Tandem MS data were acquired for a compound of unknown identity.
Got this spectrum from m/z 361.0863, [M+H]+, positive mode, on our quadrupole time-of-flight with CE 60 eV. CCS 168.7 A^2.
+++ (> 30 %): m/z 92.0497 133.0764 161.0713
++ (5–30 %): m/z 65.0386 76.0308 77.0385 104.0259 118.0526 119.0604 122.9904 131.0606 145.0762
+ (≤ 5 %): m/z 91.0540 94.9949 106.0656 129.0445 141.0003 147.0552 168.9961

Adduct [M+H]+ -> M = 361.0863 - 1.0073 = 360.0790 Da
formula_candidates=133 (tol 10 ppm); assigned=C17H16N2O5S; error=+2.9 ppm; rdbe=11
Fragment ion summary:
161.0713 C9H9N2O+, loss of C8H8O4S
133.0764 C8H9N2+, loss of C9H8O5S
131.0606 C8H7N2+, loss of C9H10O5S
118.0526 C7H6N2+, loss of C10H11O5S
104.0259 C7H4O+, loss of C10H13N2O4S
92.0497 C6H6N+, loss of C11H11NO5S
76.0308 C6H4+, loss of C11H13N2O5S
Matched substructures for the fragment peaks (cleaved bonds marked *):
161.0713 *N1CC(=O)N(C)c2ccccc21
104.0259 *C(=O)c1cccc(*)c1
Formula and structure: C17H16N2O5S; c1ccc2c(c1)N(C)C(=O)CN2S(=O)(=O)c1cccc(C(=O)OC)c1
